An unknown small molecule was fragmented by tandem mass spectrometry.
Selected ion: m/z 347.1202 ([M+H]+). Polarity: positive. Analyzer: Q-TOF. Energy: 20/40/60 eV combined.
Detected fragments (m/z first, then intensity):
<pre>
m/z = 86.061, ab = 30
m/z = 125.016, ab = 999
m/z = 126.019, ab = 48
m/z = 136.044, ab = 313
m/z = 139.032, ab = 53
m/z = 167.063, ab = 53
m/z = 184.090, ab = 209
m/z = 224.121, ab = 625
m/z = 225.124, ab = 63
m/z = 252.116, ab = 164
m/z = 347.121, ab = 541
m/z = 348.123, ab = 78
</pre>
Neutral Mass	346.1118
Fragments	252.116 C14H19ClNO+, 224.121 C13H19ClN+, 184.090 C10H15ClN+, 136.044 C4H10NO2S+, 125.016 C7H6Cl+
Formula	C15H23ClN2O3S
Groups	amide; sulfonamide; benzene ring; aryl chloride
Smiles	CC(C)(NS(C)(=O)=O)C(=O)NCC(C)(C)c1ccccc1Cl
